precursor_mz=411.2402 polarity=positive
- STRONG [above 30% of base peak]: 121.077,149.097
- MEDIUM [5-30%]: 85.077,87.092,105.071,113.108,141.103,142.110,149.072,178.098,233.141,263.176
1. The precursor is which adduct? [M+H]+
2. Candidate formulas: C23H30N4O3 (+2.8 ppm), C23H38O2S2 (+3.9 ppm), C16H27FN10O2 (+6.5 ppm); 69 CHNOPSFCl formulas within 10 ppm
3. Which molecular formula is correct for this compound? C23H30N4O3
4. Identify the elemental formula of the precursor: C23H31N4O3+
5. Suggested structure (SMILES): Cc1ccc(OC(C)C(=O)N2CCN(C(=O)C3CCc4[nH]ncc4C3)CC2)c(C)c1
6. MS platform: Bruker timsTOF Pro 2
7. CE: 40 eV
8. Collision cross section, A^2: 188.4
